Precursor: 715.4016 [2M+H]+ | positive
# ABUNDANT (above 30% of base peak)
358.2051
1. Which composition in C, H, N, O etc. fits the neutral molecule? C19H24FN5O
2. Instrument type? Bruker timsTOF Pro 2
3. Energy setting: 20 eV
4. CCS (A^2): 260.3
